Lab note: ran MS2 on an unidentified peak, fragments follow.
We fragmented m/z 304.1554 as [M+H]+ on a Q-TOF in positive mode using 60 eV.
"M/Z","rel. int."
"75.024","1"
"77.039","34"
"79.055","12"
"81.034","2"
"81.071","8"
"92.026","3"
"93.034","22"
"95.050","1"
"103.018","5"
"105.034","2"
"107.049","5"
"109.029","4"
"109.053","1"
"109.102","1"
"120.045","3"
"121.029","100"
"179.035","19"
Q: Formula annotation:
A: C17H21NO4
Q: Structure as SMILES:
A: O=C(O)COc1ccc(C(=O)NC2CCC=CCCC2)cc1
